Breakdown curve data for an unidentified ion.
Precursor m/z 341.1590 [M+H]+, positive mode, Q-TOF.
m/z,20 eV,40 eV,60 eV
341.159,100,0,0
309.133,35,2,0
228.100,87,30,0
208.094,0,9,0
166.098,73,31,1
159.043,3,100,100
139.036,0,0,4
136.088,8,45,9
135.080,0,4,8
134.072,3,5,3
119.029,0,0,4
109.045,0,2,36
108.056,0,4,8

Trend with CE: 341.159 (C16H20F3N4O+) dominant early, 159.043 (C8H6F3+) dominant late.
Annotate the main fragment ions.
309.133 C15H16F3N4+; 228.100 C12H13F3N+; 166.098 C8H12N3O+; 159.043 C8H6F3+; 109.045 C7H6F+
What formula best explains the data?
C16H19F3N4O
Name:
2-(methoxymethyl)-N-{[2-(trifluoromethyl)phenyl]methyl}-5H,6H,7H,8H-[1,2,4]triazolo[1,5-a]pyridin-8-amine
Output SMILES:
COCc1nc2n(n1)CCCC2NCc1ccccc1C(F)(F)F
